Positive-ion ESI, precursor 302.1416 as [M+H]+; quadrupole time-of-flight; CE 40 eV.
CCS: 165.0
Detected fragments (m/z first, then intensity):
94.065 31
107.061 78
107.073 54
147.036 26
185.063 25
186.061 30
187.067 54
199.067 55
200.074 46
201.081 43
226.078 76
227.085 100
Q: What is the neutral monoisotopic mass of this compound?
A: 301.1339
Q: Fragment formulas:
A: 226.078 C13H9FN3+; 200.074 C12H9FN2+; 199.067 C12H8FN2+; 187.067 C11H8FN2+; 107.061 C6H7N2+
Q: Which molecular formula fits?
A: C15H16FN5O
Q: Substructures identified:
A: methoxy, aniline nitrogen, nitrile, benzene ring, pyrrolidine, aryl fluoride
Q: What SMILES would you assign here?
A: COC1CN(c2ccc(F)cc2C#N)CC1c1cn(C)nn1
